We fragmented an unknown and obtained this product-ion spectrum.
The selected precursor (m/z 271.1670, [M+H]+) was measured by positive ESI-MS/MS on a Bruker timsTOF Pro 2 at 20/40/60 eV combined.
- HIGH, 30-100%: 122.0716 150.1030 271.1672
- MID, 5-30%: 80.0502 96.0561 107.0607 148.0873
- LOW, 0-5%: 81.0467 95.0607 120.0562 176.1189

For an [M+H]+ ion, the uncharged species has mass 271.1670 - 1.0073 = 270.1597 Da.
Accurate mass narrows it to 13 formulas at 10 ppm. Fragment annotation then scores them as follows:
C14H18N6 +1.6 ppm, 93%
C11H19FN6O -2.6 ppm, 93%
C13H23ClN4 -5.2 ppm, 82%
Result: C14H18N6 (+1.6 ppm, RDBE 9). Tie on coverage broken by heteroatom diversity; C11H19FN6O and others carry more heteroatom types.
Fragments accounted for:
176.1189 C10H14N3+, loss of C4H5N3
150.1030 C8H12N3+, loss of C6H7N3
148.0873 C8H10N3+, loss of C6H9N3
122.0716 C6H8N3+, loss of C8H11N3
107.0607 C6H7N2+, loss of C8H12N4
96.0561 C4H6N3+, loss of C10H13N3
95.0607 C5H7N2+, loss of C9H12N4
81.0467 C4H5N2+, loss of C10H14N4
Substructures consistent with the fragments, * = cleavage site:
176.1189 *CCN(CC*)c1nc(C)cnc1C
107.0607 *c1nc(C)cnc1C
96.0561 *N(*)c1cccnn1
81.0467 *c1cccnn1
Conclusion: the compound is Cc1cnc(C)c(N2CCN(c3cccnn3)CC2)n1, formula C14H18N6.
